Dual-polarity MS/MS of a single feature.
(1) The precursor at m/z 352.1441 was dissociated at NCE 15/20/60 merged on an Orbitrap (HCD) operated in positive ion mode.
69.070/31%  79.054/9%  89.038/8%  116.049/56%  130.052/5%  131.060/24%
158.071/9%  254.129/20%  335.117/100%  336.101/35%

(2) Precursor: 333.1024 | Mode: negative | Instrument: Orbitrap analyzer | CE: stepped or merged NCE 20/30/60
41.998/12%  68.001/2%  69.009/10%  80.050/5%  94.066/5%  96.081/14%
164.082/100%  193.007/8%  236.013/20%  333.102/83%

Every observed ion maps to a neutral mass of 334.1103 from 352.1441 as [M+NH4]+; 334.1097 from 333.1024 as [M-H]-.
FORMULA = C15H18N4O3S
FRAGMENTS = from the [M+NH4]+ precursor, 335.117 C15H19N4O3S+; 254.129 C15H16N3O+; 158.071 C9H8N3+; 131.060 C8H7N2+; 69.070 C5H9+
SMILES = CCC(C#N)(CC)c1nc(Cc2cccc(S(N)(=O)=O)c2)no1
